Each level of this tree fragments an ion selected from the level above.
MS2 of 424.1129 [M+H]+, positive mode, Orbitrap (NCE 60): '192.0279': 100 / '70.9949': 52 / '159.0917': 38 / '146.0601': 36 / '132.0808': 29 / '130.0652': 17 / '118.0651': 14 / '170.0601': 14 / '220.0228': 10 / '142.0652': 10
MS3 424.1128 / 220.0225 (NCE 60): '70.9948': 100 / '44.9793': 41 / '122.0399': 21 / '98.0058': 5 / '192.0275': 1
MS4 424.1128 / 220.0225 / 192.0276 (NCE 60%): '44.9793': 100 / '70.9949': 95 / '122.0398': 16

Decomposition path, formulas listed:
C22H19FN3O3S+, minus C11H12N2O2 gives C11H7FNOS+, minus CO gives C10H7FNS+
Q: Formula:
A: C22H18FN3O3S
Q: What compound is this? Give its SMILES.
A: c1cc(-c2nc(CC(=O)NC(Cc3c[nH]c4ccccc34)C(=O)O)cs2)ccc1F
